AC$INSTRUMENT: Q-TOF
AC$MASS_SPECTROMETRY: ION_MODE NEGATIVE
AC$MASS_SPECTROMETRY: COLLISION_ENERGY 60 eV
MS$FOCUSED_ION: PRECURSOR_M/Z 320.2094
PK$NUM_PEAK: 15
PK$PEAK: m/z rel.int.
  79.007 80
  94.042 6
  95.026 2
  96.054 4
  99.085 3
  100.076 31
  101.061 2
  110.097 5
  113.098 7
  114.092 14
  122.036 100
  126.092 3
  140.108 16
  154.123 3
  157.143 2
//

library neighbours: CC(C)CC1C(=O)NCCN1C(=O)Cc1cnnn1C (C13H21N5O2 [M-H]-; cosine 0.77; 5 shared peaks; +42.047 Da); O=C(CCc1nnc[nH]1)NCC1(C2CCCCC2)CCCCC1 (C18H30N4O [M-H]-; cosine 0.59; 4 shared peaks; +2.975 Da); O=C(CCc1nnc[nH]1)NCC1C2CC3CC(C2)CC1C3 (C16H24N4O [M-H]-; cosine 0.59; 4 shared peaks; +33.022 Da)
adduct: [M-H]-
formula: C16H27N5O2
fragments: 140.108 C8H14NO-; 122.036 C5H4N3O-; 100.076 C5H10NO-
smiles: CC1CN(C(=O)C(C)(C)C)CC(C)N1C(=O)Cc1cnnn1C
name: 1-{3,5-dimethyl-4-[2-(1-methyl-1H-1,2,3-triazol-5-yl)acetyl]piperazin-1-yl}-2,2-dimethylpropan-1-one
